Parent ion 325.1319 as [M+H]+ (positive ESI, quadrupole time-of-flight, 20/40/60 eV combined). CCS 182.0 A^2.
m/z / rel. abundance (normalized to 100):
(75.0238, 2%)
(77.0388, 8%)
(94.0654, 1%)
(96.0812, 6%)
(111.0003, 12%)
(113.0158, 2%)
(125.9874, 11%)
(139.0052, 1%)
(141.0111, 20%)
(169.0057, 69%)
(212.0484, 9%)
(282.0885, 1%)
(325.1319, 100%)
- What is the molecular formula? C16H21ClN2O3
- What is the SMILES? COc1cc(C(=O)N2CCOC3CCN(C)CC32)ccc1Cl
- Which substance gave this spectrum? 4-(4-chloro-3-methoxybenzoyl)-6-methyl-octahydro-2H-pyrido[4,3-b][1,4]oxazine
